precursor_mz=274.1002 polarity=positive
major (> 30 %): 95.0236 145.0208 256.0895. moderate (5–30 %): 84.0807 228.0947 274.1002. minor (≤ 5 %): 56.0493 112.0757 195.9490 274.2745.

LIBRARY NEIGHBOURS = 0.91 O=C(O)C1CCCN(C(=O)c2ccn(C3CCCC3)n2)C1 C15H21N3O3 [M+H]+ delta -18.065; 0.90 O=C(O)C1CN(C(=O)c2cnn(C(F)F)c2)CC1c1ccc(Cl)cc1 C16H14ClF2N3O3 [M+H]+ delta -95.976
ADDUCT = [M+H]+
FORMULA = C11H13F2N3O3
FRAGMENTS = 256.0895 C11H12F2N3O2+; 228.0947 C10H12F2N3O+; 145.0208 C5H3F2N2O+; 95.0236 C4H3N2O+; 84.0807 C5H10N+
SMILES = O=C(O)C1CCCN(C(=O)c2cnn(C(F)F)c2)C1
INSTRUMENT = Orbitrap ID-X
COLLISION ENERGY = NCE 20/30/60 merged
